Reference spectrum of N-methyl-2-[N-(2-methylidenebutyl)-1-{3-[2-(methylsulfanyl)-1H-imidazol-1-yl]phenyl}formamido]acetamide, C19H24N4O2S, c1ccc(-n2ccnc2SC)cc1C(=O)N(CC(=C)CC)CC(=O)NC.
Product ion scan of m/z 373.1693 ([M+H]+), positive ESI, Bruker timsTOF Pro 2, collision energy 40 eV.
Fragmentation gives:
S >30%: 217.043 [C11H9N2OS+]	189.049 [C10H9N2S+]
M 5-30%: 314.133 [C17H20N3OS+]	303.091 [C14H15N4O2S+]	246.070 [C12H12N3OS+]	203.028 [C10H7N2OS+]	174.026 [C9H6N2S+]	156.069 [C10H8N2+]
